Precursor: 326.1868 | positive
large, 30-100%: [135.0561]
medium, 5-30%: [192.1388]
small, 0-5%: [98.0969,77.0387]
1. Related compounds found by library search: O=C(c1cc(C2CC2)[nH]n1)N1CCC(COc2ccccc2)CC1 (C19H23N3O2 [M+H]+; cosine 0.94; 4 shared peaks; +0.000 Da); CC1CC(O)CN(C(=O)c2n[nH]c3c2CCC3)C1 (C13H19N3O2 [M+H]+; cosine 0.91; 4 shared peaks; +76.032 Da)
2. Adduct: [M+H]+
3. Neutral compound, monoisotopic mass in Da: 325.1790
4. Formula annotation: C19H23N3O2
5. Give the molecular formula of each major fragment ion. 192.1388 C12H18NO+, 135.0561 C7H7N2O+, 98.0969 C6H12N+
6. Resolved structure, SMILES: O=C(c1n[nH]c2c1CCC2)N1CCCC(COc2ccccc2)C1
7. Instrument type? Bruker timsTOF Pro 2
8. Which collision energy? 40 eV
9. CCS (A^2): 175.0
